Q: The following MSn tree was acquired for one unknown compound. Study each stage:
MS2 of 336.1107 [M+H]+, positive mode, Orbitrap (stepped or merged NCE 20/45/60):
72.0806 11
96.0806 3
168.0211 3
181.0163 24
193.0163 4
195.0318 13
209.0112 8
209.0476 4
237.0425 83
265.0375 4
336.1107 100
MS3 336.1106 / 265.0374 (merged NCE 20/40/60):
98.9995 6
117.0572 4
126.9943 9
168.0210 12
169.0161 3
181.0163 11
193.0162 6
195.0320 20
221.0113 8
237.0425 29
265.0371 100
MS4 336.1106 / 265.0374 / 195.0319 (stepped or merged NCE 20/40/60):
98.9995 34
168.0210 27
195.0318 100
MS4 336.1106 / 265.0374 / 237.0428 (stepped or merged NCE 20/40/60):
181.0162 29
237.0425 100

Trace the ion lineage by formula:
C16H19ClN3O3+, minus C4H9N gives C12H10ClN2O3+, minus C3H2O2 gives C9H8ClN2O+
C16H19ClN3O3+, minus C4H9N gives C12H10ClN2O3+, minus CO gives C11H10ClN2O2+
- Deduce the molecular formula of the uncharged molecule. C16H18ClN3O3
- Tentative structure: O=C(C1CN(c2nc3cc(Cl)ccc3o2)CCO1)N1CCCC1
